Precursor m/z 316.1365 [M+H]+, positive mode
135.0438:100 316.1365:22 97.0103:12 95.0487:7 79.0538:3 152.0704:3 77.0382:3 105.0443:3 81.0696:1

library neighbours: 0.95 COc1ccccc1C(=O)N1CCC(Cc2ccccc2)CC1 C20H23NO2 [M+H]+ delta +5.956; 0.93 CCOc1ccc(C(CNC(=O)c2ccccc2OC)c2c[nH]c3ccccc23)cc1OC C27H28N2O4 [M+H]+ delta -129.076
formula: C18H21NO2S
fragments: 152.0704 C8H10NO2+; 135.0438 C8H7O2+; 97.0103 C5H5S+; 95.0487 C6H7O+; 79.0538 C6H7+
diagnostic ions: 135.0438 = methylenedioxybenzyl or methoxybenzoyl; 77.0382 = phenyl
smiles: COc1ccccc1C(=O)NCC1(c2ccsc2)CCCC1
instrument: Orbitrap ID-X
collision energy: NCE 20/30/60 merged
